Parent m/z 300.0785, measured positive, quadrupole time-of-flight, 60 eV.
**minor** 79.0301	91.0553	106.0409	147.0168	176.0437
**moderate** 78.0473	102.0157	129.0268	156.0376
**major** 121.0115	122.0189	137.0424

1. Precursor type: [M+H]+
2. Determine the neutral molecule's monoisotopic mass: 299.0704
3. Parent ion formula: C13H13F3N3S+
4. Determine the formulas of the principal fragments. 156.0376 C6H4F2N3+; 147.0168 C5H2F3N2+; 137.0424 C8H9S+; 129.0268 C5H3F2N2+; 121.0115 C7H5S+
5. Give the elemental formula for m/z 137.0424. C8H9S+
6. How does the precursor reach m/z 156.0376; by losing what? C7H9FS
7. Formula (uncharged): C13H12F3N3S
8. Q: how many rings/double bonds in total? 8
9. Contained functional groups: aniline nitrogen, thioether, benzene ring, pyrimidine, trifluoromethyl
10. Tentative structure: c1(NCc2ccc(SC)cc2)nccc(C(F)(F)F)n1
11. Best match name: N-{[4-(methylsulfanyl)phenyl]methyl}-4-(trifluoromethyl)pyrimidin-2-amine
